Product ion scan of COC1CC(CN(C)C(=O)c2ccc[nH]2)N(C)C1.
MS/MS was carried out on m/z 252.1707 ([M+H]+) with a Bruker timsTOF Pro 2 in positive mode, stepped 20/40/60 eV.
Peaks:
strong (>30%): 128.1080 159.1501 252.1711
medium (5-30%): 94.0299 94.0664 96.0820
weak (<5%): 80.0511 81.0585
CCS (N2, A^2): 153.6
